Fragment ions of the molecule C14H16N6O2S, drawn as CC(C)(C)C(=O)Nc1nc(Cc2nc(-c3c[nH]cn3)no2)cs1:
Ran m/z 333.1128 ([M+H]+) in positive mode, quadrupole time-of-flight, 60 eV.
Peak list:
M/Z,Int.,Ion
109.050,1.00,C4H5N4+
113.018,0.55,C4H5N2S+
82.040,0.22,
70.997,0.07,
141.013,0.06,C5H5N2OS+
67.028,0.04,C3H3N2+
112.052,0.03,
137.015,0.02,C6H5N2S+
86.005,0.02,C3H4NS+
Collision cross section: 177.8
